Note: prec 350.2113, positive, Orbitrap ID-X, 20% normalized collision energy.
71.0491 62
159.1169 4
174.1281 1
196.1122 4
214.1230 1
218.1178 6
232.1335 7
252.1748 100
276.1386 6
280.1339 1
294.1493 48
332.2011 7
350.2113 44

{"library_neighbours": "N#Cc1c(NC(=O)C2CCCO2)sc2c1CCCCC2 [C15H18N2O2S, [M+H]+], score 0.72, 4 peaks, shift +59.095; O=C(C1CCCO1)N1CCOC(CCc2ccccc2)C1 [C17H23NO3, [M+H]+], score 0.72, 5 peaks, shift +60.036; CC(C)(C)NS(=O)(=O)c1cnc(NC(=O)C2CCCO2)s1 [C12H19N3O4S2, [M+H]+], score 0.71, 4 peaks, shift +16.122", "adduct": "[M+H]+", "candidate_formulas": "C23H27NO2 (-0.4 ppm), C14H29FN5O2P (-0.8 ppm), C16H27N7S (-2.4 ppm); 14 CHNOPSFCl formulas within 5 ppm", "formula": "C23H27NO2", "fragments": "332.2011 C23H26NO+, 294.1493 C19H20NO2+, 276.1386 C19H18NO+, 252.1748 C18H22N+, 232.1335 C14H18NO2+, 218.1178 C13H16NO2+, 196.1122 C14H14N+, 71.0491 C4H7O+", "rdbe": "11", "smiles": "CC1(c2ccccc2)CC(C)(C)N(C(=O)C2CCCO2)c2ccccc21"}
